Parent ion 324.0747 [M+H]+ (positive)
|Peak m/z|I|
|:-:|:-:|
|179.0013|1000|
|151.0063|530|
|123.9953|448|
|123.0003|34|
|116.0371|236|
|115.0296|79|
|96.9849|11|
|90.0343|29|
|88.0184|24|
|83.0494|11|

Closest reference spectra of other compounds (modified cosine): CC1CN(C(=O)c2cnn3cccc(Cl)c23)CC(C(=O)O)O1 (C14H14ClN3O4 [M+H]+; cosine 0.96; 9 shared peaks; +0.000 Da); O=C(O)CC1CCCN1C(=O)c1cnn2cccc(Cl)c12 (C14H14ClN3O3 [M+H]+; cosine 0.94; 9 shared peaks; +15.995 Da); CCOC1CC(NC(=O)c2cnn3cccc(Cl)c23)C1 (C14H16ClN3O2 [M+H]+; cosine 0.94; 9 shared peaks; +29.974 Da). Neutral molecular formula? C14H14ClN3O4. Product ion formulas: 179.0013 C8H4ClN2O+, 151.0063 C7H4ClN2+, 116.0371 C7H4N2+. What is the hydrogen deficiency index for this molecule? 9. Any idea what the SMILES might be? O=C(c1cnn2cccc(Cl)c12)N1CCC(O)(C(=O)O)CC1. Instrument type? Bruker timsTOF Pro 2. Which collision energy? 60 eV. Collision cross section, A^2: 169.4.
